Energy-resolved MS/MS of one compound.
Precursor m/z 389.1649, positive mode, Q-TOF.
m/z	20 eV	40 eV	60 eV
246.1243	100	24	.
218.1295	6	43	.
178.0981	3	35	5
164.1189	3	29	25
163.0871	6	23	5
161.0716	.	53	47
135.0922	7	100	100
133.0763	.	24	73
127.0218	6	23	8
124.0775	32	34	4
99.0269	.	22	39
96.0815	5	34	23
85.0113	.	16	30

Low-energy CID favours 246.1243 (C13H16N3O2+), whereas high-energy CID favours 135.0922 (C8H11N2+).
Name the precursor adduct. [M+H]+
Assign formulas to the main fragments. 246.1243 C13H16N3O2+, 218.1295 C12H16N3O+, 178.0981 C9H12N3O+, 164.1189 C9H14N3+, 163.0871 C9H11N2O+, 161.0716 C9H9N2O+, 135.0922 C8H11N2+, 133.0763 C8H9N2+
Give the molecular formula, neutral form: C19H24N4O3S
Structure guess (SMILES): Cc1c(C2C(C(=O)NC(CO)c3ccsc3)CC(=O)N2C2CC2)cnn1C
